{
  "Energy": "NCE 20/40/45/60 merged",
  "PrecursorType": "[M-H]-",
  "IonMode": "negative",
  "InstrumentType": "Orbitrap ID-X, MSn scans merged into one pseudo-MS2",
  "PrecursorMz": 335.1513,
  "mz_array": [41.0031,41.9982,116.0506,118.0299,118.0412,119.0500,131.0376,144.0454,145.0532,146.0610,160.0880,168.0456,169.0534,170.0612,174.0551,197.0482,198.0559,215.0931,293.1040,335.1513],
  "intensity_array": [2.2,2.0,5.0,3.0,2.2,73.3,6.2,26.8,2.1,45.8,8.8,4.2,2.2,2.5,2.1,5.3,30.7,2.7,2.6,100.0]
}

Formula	C19H20N4O2
Smiles	CC(C)n1ncc2cc(C(=O)N3CCc4ccc(O)cc4C3)cnc21
